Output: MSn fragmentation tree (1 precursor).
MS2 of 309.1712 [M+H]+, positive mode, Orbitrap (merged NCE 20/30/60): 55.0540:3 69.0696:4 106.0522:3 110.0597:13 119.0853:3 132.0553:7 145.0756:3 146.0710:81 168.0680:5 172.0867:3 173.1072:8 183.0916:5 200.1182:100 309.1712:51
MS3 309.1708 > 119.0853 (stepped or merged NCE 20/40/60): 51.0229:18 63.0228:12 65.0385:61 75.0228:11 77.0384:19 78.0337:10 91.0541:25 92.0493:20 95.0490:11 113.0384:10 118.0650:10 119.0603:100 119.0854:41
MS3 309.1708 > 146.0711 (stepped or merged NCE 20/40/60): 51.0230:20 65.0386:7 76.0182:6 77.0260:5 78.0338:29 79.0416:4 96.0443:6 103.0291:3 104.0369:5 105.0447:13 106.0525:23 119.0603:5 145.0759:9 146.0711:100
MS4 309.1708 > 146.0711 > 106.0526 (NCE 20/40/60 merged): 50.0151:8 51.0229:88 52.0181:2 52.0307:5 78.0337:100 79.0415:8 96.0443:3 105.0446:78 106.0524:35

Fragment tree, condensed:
C18H21N4O+ -(C10H13NO)-> C8H8N3+ -(C2H2N)-> C6H6N2+
Q: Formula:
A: C18H20N4O
Q: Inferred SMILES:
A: c1(N2CCCC(COc3ccnc(C)c3)C2)cccnc1C#N
